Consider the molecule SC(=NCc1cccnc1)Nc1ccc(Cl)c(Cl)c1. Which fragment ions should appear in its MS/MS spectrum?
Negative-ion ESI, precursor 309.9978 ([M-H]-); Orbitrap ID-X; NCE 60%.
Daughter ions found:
57.975 Th / 9 CNS-
103.030 Th / 23
117.045 Th / 10 C7H5N2-
123.995 Th / 13 C6H3ClN-
148.010 Th / 3 C7H4N2S-
149.017 Th / 18 C7H5N2S-
159.972 Th / 100 C6H4Cl2N-
184.967 Th / 5 C7H3Cl2N2-
